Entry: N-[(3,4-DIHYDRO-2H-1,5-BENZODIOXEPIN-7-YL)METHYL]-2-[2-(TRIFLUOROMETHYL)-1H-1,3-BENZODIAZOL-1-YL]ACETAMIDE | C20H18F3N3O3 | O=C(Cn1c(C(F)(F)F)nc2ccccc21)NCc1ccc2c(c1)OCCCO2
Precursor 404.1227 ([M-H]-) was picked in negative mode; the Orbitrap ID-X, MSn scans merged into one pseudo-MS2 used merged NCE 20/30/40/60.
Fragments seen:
185.033, 100 [C8H4F3N2-]
68.996, 39 [CF3-]
147.056, 20
132.033, 11
404.122, 8 [C20H17F3N3O3-]
334.119, 8 [C19H16N3O3-]
115.030, 8 [C7H3N2-]
199.049, 6 [C9H6F3N2-]
171.044, 5
217.059, 5
165.027, 5 [C8H3F2N2-]
